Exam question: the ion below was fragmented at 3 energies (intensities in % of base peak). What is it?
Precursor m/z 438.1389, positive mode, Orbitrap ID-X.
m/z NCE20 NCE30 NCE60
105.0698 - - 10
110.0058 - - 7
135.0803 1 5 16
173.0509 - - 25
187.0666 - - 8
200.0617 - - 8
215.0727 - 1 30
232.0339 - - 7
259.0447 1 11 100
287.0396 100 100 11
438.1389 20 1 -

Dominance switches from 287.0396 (C13H8FN4OS+) to 259.0447 (C12H8FN4S+) across the collision energy range.
- Which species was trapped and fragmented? [M+H]+
- Interpreted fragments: 287.0396 C13H8FN4OS+; 259.0447 C12H8FN4S+; 215.0727 C11H8FN4+; 135.0803 C9H11O+; 105.0698 C8H9+
- Top-ranked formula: C22H20FN5O2S
- Best-matching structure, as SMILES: COc1ccccc1CCNC(=O)CSc1nnc2ccc(-c3ccc(F)cc3)nn12
